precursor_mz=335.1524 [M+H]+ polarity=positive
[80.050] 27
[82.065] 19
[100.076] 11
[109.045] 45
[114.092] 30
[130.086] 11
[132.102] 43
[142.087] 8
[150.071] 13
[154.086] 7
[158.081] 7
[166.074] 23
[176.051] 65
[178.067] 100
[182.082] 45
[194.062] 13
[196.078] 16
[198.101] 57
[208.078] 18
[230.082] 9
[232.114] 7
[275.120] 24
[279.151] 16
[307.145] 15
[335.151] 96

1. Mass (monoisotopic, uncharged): 334.1441
2. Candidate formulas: C16H19FN4O3 (+3.0 ppm), C11H25F3N4S2 (-6.4 ppm), C13H23FN4O3S (-7.1 ppm); 54 CHNOPSFCl formulas within 10 ppm
3. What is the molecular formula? C16H19FN4O3
4. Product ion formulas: 142.087 C7H12NO2+, 132.102 C6H14NO2+, 130.086 C6H12NO2+, 114.092 C6H12NO+, 109.045 C7H6F+, 100.076 C5H10NO+, 82.065 C5H8N+, 80.050 C5H6N+
5. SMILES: COC1CC(CO)N(C(=O)c2cn(Cc3cccc(F)c3)nn2)C1
6. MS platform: Bruker timsTOF Pro 2
7. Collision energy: 20 eV
8. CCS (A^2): 181.1
